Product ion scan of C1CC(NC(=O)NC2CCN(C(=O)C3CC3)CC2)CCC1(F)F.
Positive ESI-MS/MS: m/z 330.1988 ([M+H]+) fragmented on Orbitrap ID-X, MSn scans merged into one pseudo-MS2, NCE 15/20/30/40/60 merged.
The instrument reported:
Mass|norm. int.
67.054|15
69.033|60
84.081|60
127.087|28
152.107|76
169.134|100
195.113|33
330.199|16
